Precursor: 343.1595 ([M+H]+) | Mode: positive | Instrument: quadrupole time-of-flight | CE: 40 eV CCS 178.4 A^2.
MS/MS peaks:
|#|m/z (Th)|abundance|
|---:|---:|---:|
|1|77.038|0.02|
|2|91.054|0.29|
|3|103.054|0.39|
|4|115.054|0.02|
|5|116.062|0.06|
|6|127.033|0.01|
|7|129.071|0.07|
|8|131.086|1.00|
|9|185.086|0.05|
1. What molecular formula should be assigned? C18H22N4OS
2. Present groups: amide, aniline nitrogen, benzene ring, piperazine
3. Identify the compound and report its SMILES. C1CN(c2nc(C)ns2)CCN1C(=O)C1(c2ccccc2)CCC1
